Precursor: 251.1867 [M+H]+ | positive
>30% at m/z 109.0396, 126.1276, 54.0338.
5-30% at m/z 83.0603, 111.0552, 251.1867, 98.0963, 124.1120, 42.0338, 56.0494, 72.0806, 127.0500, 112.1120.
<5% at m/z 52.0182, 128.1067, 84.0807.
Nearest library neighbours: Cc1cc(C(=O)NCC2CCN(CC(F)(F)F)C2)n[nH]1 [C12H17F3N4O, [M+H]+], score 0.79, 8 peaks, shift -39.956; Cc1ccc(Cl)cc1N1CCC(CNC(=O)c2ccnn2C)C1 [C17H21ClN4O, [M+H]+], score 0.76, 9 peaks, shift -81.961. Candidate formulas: C13H22N4O (+0.2 ppm), C10H23FN4O2 (-4.3 ppm). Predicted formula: C13H22N4O. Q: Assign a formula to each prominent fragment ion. 126.1276 C8H16N+, 111.0552 C5H7N2O+, 109.0396 C5H5N2O+, 83.0603 C4H7N2+, 54.0338 C3H4N+. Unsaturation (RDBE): 5. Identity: N-[(1-ethylpiperidin-3-yl)methyl]-1-methyl-1H-pyrazole-3-carboxamide. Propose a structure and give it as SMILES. CCN1CCCC(CNC(=O)c2ccn(C)n2)C1. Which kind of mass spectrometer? Orbitrap ID-X, MSn scans merged into one pseudo-MS2. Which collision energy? stepped or merged NCE 20/40/45/60.
